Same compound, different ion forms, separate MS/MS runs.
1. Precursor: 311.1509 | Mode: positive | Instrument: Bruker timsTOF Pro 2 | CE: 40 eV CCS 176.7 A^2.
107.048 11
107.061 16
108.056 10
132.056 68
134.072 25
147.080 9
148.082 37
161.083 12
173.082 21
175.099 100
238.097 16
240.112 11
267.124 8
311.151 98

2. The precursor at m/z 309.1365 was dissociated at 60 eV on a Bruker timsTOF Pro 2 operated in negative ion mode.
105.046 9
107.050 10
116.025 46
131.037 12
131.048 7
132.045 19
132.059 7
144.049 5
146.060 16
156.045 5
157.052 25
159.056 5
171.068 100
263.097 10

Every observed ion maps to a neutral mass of 310.1436 from 311.1509 as [M+H]+, 310.1438 from 309.1365 as [M-H]-.
Formula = C17H18N4O2
Fragments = from the [M-H]- precursor, 171.068 C9H7N4-, 157.052 C8H5N4-, 146.060 C9H8NO-, 132.045 C8H6NO-, 116.025 C6H2N3-
Smiles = c1c[nH]c2nc(C)nc(N3CCOC(c4cccc(O)c4)C3)c12
